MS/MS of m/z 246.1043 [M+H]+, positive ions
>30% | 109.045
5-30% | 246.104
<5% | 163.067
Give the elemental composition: C13H12FN3O
Precursor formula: C13H13FN3O+
Peak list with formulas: 163.067 C9H8FN2+; 109.045 C7H6F+
SMILES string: CCc1nc(C#N)c(NCc2ccc(F)cc2)o1
Which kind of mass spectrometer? Bruker timsTOF Pro 2
CE: 20 eV
CCS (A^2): 160.6
